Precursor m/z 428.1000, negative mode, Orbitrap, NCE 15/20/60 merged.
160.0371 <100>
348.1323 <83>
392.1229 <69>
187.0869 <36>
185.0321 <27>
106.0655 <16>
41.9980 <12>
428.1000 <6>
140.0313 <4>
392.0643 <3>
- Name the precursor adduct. [M+Cl]-
- What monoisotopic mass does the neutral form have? 393.1300
- Which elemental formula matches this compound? C19H18F3N3O3
- Which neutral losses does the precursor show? ClH (hydrogen chloride) to 392.1229
- Translate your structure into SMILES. Cc1ccc(N2CC(CNC(=O)Nc3ccccc3C(F)(F)F)OC2=O)cc1
